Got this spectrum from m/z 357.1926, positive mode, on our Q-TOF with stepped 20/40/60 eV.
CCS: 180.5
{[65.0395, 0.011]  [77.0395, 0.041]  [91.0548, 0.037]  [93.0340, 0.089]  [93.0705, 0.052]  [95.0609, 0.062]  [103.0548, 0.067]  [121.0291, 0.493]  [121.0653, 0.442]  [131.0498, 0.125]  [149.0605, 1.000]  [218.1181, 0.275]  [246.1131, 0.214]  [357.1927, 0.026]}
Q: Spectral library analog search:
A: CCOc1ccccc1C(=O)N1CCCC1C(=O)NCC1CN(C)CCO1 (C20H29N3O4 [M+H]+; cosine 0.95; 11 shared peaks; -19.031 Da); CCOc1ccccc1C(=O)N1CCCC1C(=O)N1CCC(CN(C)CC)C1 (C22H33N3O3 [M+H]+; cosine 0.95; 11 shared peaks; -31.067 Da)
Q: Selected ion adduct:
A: [M+H]+
Q: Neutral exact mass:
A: 356.1848
Q: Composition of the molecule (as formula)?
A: C19H24N4O3
Q: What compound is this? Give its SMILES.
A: CCOc1ccccc1C(=O)N1CCCC1C(=O)NCc1ccnn1C
